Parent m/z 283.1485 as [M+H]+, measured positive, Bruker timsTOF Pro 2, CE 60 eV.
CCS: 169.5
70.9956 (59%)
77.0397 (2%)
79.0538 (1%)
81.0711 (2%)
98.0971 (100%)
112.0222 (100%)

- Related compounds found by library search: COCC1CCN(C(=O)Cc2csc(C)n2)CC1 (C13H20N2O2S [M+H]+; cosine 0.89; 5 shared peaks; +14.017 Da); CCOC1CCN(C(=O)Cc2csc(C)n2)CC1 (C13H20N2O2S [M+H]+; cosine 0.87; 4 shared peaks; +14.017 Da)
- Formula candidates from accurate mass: C19H19FO (-2.7 ppm), C14H22N2O2S (+3.6 ppm), C10H22N2O7 (-5.2 ppm), C11H20F2N2O4 (+7.5 ppm); 23 CHNOPSFCl formulas within 10 ppm
- Formula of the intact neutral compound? C14H22N2O2S
- Mass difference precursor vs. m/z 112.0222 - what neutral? C9H17NO2
- How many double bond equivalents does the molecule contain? 5
- Groups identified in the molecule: amide, piperidine, thiazole
- Annotated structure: CCOCC1CCN(C(=O)Cc2csc(C)n2)CC1
- Annotated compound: 1-[4-(ethoxymethyl)piperidin-1-yl]-2-(2-methyl-1,3-thiazol-4-yl)ethan-1-one
